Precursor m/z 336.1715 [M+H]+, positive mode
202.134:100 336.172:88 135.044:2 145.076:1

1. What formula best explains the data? C20H21N3O2
2. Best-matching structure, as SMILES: Cc1ccc(O)c(C(=O)N2CCCC(c3nc4ccccc4[nH]3)C2)c1
3. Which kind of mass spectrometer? Bruker timsTOF Pro 2
4. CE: 20 eV
5. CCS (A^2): 179.6
